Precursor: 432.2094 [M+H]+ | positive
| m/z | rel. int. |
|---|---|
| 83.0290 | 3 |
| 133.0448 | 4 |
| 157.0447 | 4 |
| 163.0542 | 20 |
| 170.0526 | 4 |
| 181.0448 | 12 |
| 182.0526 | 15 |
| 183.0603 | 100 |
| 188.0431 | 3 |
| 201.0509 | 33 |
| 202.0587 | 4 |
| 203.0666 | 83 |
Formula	C23H27F2N3O3
Smiles	CC(C)C(NC(=O)N1CCN(C(c2ccc(F)cc2)c2ccc(F)cc2)CC1)C(=O)O
Instrument	Orbitrap ID-X, MSn scans merged into one pseudo-MS2
Collision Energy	NCE 15/20/40/60 merged
